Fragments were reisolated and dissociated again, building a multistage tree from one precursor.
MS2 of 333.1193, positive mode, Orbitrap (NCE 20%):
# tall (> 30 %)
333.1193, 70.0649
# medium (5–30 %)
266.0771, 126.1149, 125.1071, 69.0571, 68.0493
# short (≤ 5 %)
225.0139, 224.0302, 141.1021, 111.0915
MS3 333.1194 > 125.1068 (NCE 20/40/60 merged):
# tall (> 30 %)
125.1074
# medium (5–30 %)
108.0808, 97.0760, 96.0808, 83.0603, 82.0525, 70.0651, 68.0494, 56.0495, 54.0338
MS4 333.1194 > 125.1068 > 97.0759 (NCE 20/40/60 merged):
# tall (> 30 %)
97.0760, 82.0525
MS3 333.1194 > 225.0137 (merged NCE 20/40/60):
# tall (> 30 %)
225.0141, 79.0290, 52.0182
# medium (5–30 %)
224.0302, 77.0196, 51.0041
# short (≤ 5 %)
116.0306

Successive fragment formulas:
C13H19F2N4O2S+ -(C6H6F2N2O2S)-> C7H13N2+ -(C2H4)-> C5H9N2+
C13H19F2N4O2S+ -(C4H13FN2)-> C9H6FN2O2S+
{"adduct": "[M+H]+", "formula": "C13H18F2N4O2S", "smiles": "O=S(=O)(c1ccn(C2CC2(F)F)n1)N(C1CC1)C1CCNC1"}
